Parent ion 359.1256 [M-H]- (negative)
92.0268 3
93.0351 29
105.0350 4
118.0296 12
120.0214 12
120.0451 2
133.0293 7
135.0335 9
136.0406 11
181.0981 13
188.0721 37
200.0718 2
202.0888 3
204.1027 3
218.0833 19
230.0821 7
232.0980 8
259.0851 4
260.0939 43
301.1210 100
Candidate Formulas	C13H23F3N2O4S (-0.5 ppm), C18H20N2O6 (+2.1 ppm), C12H21FN8S2 (+3.9 ppm), C17H29O2PS2 (-4.9 ppm), C13H24ClF3N4S (-9.3 ppm); 93 CHNOPSFCl formulas within 10 ppm
Formula	C18H20N2O6
Fragments	301.1210 C16H17N2O4-, 260.0939 C14H14NO4-, 218.0833 C12H12NO3-, 188.0721 C11H10NO2-, 181.0981 C9H13N2O2-, 120.0214 C7H4O2-, 118.0296 C7H4NO-, 93.0351 C6H5O-
Rdbe	10
Name	2-(4-{[4-(3-methyl-1,2-oxazol-5-yl)oxan-4-yl]carbamoyl}phenoxy)acetic acid
Smiles	Cc1cc(C2(NC(=O)c3ccc(OCC(=O)O)cc3)CCOCC2)on1
Instrument	Bruker timsTOF Pro 2
Collision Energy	40 eV
Ccs	190.6
